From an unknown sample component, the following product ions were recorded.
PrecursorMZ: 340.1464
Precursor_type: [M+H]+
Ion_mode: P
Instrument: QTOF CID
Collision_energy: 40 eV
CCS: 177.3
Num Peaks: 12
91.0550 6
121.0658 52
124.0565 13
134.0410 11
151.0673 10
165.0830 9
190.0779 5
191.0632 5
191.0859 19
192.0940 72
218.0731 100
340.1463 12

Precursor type [M+H]+; M(neutral) = 340.1464 - 1.0073 = 339.1391 Da.
Accurate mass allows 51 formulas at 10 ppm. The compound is C19H18FN3O2 (+2.4 ppm, 12 rings plus double bonds).
Fragments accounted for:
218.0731 C11H9FN3O+, loss of C8H10O
192.0940 C10H11FN3+, loss of C9H8O2
190.0779 C10H9FN3+, loss of C9H10O2
Result: N-[4-(4-fluorophenyl)-1-methyl-1H-imidazol-5-yl]-2-(3-methoxyphenyl)acetamide | C19H18FN3O2 | COc1cccc(CC(=O)Nc2c(-c3ccc(F)cc3)ncn2C)c1
